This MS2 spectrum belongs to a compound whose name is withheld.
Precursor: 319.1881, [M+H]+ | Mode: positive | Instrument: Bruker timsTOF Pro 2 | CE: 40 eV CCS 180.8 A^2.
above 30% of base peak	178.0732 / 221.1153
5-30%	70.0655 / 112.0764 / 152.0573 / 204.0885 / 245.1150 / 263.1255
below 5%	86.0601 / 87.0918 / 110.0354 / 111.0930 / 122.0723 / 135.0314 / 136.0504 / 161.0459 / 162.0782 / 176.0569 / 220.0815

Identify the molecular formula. C15H22N6O2. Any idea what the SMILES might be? CC(=O)N1CCN(c2nc3c(cnn3C(C)(C)C)c(=O)[nH]2)CC1.
